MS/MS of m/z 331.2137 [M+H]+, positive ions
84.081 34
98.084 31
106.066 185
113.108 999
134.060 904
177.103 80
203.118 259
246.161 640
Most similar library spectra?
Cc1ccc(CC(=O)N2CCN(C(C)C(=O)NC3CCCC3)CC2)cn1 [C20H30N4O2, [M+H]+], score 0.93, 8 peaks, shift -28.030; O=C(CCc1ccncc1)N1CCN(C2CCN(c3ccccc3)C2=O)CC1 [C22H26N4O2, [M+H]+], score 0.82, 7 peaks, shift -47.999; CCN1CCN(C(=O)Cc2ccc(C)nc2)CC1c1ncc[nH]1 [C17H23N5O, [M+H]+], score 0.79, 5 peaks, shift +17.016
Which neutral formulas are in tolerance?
C11H26N10S (+0.5 ppm), C18H26N4O2 (+2.6 ppm), C23H26N2 (-9.6 ppm); 20 CHNOPSFCl formulas within 10 ppm
So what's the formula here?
C18H26N4O2
Which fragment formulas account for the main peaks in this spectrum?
246.161 C14H20N3O+, 134.060 C8H8NO+, 113.108 C6H13N2+
Structure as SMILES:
C1CC1NC(=O)C(C)N1CCN(C(=O)Cc2ccc(C)nc2)CC1
Identified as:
N-cyclopropyl-2-{4-[2-(6-methylpyridin-3-yl)acetyl]piperazin-1-yl}propanamide
MS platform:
Bruker timsTOF Pro 2
Energy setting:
40 eV
CCS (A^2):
177.8
